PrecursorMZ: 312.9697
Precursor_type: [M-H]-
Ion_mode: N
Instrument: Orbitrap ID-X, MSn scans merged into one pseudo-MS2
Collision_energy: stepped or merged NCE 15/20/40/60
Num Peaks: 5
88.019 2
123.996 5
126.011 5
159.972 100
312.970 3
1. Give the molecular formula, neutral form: C13H9Cl3N2O
2. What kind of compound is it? Benzenoids > Benzene and substituted derivatives > Halobenzenes
3. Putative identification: Triclocarban
4. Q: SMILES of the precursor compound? O=C(Nc1ccc(Cl)cc1)Nc1ccc(Cl)c(Cl)c1
